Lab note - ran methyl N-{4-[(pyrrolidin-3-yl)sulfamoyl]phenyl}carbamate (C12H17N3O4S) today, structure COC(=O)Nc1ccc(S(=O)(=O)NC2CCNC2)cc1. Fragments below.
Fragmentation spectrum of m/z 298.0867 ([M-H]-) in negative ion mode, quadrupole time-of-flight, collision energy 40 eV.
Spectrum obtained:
Peak: 223.055 / 100,
Peak: 266.061 / 37,
Peak: 197.002 / 13,
Peak: 200.082 / 9,
Peak: 159.058 / 7,
Peak: 133.041 / 6,
Peak: 202.098 / 6,
Peak: 117.022 / 5,
Peak: 181.991 / 5,
Peak: 118.030 / 4,
Peak: 105.046 / 3,
Peak: 132.034 / 3,
Peak: 153.997 / 3,
Peak: 130.066 / 3,
Peak: 135.028 / 2,
Peak: 81.045 / 2,
Peak: 89.024 / 2
CCS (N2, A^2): 170.0
